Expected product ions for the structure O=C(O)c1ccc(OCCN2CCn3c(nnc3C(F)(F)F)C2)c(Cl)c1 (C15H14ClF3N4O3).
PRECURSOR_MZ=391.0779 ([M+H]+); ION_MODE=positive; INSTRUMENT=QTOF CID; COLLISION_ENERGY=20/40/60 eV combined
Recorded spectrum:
151.036 (55) 164.044 (24)(C5H5F3N3+) 191.055 (51)(C6H6F3N4+) 199.017 (27)(C9H8ClO3+) 219.086 (1000)(C8H10F3N4+)
254.058 (68)(C12H13ClNO3+) 373.069 (197)(C15H13ClF3N4O2+) 391.079 (336)(C15H15ClF3N4O3+)
